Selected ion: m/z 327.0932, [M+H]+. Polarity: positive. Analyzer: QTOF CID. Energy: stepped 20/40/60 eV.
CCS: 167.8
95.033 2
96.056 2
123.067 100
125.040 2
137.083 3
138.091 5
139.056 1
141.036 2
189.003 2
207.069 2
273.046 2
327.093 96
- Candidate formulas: C8H19ClN8S2 (-1.0 ppm), C13H15FN4O3S (+3.2 ppm), C11H12F2N8S (-4.4 ppm), C17H20Cl2O2 (+5.8 ppm), C10H16F6N2OS (-8.7 ppm); 79 CHNOPSFCl formulas within 10 ppm
- Assigned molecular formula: C13H15FN4O3S
- DBE: 8
- Groups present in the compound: methoxy; sulfonamide; benzene ring; aryl fluoride
- Suggested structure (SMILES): N1(S(=O)(=O)c2ccc(OC)c(F)c2)c2ncnn2CCC1C
